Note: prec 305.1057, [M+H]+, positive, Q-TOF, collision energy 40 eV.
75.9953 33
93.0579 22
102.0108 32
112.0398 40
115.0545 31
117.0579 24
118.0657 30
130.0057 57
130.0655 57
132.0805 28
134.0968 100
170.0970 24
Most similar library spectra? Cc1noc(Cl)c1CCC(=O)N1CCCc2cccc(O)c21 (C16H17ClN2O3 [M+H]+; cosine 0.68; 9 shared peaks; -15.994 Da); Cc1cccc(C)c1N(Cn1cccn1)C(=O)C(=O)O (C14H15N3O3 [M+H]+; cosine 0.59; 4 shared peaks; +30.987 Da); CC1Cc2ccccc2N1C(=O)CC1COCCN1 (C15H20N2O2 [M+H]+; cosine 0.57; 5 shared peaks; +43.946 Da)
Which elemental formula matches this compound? C16H17ClN2O2
Elucidated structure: C=CCN(C(=O)CCc1c(C)noc1Cl)c1ccccc1
